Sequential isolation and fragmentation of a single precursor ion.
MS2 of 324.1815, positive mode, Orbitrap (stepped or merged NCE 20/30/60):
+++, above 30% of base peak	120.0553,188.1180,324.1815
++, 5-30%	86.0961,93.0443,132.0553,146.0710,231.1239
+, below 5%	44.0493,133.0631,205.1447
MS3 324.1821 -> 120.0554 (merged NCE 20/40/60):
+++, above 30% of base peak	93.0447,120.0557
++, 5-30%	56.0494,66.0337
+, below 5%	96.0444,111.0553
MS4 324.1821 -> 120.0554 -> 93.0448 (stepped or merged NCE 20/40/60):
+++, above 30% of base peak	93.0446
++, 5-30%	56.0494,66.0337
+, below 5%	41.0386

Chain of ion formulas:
C18H22N5O+ -(C12H16N2O)-> C6H6N3+ -(CHN)-> C5H5N2+
Question: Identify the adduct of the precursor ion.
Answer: [M+H]+
Question: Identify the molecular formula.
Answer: C18H21N5O
Question: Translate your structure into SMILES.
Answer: CC(C)CC(NC(=O)Nc1ccccc1)c1nnc2ccccn12
